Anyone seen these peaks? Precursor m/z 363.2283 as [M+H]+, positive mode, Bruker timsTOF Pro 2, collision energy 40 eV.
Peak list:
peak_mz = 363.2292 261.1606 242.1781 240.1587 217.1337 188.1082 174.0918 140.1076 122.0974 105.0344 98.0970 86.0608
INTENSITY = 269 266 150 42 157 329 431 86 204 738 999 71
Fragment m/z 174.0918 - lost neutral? C9H19NO3. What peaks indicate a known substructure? 105.0344 = benzoyl. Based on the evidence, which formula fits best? C20H30N2O4. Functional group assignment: amide; alcohol; tertiary amine; benzene ring; piperidine. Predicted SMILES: O=C(NC1CCN(CC(O)COCC2CCCO2)CC1)c1ccccc1. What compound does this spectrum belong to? N-(1-{2-hydroxy-3-[(oxolan-2-yl)methoxy]propyl}piperidin-4-yl)benzamide.
